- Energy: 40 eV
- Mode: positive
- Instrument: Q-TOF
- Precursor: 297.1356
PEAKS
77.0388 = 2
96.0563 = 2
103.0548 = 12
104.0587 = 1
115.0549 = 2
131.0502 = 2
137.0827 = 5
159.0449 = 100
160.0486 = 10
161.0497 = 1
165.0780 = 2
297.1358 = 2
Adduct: [M+H]+
Formula: C16H16N4O2
Smiles: c1ccc2c(C)c(C(=O)N3CCn4c(C)nnc4C3)oc2c1
